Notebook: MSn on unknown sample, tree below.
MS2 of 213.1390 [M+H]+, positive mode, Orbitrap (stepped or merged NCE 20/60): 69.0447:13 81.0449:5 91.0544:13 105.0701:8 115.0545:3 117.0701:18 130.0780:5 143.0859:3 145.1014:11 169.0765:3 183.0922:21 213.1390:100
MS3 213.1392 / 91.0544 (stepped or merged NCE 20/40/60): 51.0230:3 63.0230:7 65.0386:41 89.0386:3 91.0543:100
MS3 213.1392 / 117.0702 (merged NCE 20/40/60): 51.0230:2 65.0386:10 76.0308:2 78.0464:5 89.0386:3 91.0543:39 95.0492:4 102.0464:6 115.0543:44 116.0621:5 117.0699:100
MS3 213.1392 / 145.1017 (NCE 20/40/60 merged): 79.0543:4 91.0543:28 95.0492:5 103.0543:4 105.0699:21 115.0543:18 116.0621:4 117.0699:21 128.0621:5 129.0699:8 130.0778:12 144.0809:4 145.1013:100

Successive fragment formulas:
C14H17N2+, minus C7H10N2 gives C7H7+
C14H17N2+, minus C5H8N2 gives C9H9+
C14H17N2+, minus C3H4N2 gives C11H13+
Elemental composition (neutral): C14H16N2. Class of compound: Benzenoids > Indanes. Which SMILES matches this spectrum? CCC1(c2cnc[nH]2)Cc2ccccc2C1. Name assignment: Atipamezole.
